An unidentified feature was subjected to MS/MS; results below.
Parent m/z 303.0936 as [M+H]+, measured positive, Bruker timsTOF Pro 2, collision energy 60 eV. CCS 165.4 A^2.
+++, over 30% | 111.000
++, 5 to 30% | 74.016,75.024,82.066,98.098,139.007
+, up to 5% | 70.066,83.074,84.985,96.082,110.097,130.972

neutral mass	302.0856
precursor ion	C13H20ClN2O2S+
fragments	111.000 C4H3N2S+, 98.098 C6H12N+, 96.082 C6H10N+, 82.066 C5H8N+, 75.024 C6H3+, 74.016 C6H2+
formula	C13H19ClN2O2S
rdbe	5
groups	primary amine, sulfonamide, benzene ring, piperidine, aryl chloride
smiles	CC1CCCN(S(=O)(=O)c2ccccc2Cl)C1CN
